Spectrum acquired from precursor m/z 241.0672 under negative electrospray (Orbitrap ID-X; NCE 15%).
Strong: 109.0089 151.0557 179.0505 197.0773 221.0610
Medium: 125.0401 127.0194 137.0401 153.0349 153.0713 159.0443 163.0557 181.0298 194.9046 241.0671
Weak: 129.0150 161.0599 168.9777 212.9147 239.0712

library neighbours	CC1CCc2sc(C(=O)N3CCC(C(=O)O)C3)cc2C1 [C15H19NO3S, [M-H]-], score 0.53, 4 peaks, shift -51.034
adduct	[M-H]-
formula	C12H12F2O3
fragments	221.0610 C12H10FO3-; 197.0773 C11H11F2O-; 179.0505 C10H8FO2-; 163.0557 C10H8FO-; 159.0443 C10H7O2-
smiles	O=C(O)C1(c2ccc(F)cc2F)CCOCC1
